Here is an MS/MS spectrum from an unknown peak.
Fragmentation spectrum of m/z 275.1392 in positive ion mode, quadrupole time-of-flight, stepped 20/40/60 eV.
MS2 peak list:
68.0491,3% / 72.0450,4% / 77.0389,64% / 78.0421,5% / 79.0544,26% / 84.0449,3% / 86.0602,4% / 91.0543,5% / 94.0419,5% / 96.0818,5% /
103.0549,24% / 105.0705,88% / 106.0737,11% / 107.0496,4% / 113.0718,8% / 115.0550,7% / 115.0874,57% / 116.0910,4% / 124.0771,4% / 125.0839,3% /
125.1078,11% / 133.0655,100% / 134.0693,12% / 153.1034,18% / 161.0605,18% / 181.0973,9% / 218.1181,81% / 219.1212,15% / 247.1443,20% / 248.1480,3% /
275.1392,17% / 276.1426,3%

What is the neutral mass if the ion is [M+H]+? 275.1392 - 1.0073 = 274.1319 Da.
Note: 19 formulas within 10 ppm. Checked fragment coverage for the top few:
C15H18N2O3 +0.7 ppm, 96%
C9H19N6O2P +4.4 ppm, 95%
C8H15FN8O2 +6.3 ppm, 96%
Tie-break: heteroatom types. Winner C15H18N2O3 (+0.7 ppm, RDBE 8); runner-up C8H15FN8O2 needs more element kinds.
My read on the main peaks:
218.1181 C13H16NO2+, loss of C2H3NO
133.0655 C9H9O+, loss of C6H10N2O2
115.0874 C5H11N2O+, loss of C10H8O2
105.0705 C8H9+, loss of C7H10N2O3
103.0549 C8H7+, loss of C7H12N2O3
79.0544 C6H7+, loss of C9H12N2O3
77.0389 C6H5+, loss of C9H14N2O3; phenyl
Match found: C15H18N2O3 / CC1CN(C(=O)C2(Oc3ccccc3)CC2)CC(=O)N1
Mirror-image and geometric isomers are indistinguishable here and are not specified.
